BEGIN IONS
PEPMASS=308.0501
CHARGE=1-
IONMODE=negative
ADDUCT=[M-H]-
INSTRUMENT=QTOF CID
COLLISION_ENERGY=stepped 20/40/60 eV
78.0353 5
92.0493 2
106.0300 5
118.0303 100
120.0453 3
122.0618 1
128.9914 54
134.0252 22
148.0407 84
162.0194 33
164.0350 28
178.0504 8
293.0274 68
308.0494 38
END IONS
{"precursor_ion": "C15H12ClFNO3-", "neutral_losses": "CH3 (a methyl radical) to 293.0274", "formula": "C15H13ClFNO3", "rdbe": "9", "groups": "amide; alcohol; methoxy; benzene ring; aryl fluoride; aryl chloride", "name": "3-chloro-2-fluoro-N-[3-(hydroxymethyl)-4-methoxyphenyl]benzamide", "smiles": "c1cc(NC(=O)c2cccc(Cl)c2F)cc(CO)c1OC"}
